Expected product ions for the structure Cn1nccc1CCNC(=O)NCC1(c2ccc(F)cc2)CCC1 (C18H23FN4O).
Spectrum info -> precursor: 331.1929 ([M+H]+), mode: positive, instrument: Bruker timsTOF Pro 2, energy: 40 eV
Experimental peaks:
small peaks: m/z 82.0657 [C5H8N+]
mid-size peaks: m/z 97.0768 [C5H9N2+] 109.0455 [C7H6F+] 126.1029 [C6H12N3+] 152.0828 [C7H10N3O+]
big peaks: m/z 109.0764 [C6H9N2+]
